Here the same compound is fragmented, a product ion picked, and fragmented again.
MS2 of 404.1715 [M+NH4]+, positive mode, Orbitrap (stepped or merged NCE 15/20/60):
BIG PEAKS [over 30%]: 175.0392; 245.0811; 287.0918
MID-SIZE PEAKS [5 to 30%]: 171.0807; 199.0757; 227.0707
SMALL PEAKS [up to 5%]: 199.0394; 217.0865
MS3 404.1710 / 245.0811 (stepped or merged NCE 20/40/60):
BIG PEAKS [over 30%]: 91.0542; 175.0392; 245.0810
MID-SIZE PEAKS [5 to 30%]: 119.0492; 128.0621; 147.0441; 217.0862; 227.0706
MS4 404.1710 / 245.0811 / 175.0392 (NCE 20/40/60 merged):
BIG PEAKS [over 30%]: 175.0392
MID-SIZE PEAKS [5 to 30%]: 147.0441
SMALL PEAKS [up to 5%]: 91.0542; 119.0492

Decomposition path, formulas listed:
C21H26NO7+, minus C7H13NO3 gives C14H13O4+, minus C4H6O gives C10H7O3+
Question: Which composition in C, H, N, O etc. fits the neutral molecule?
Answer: C21H22O7
Question: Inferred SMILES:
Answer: CC=C(C)C(=O)OC1c2c(ccc3ccc(=O)oc23)OC(C)(C)C1OC(C)=O
Question: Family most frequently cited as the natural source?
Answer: Apiaceae
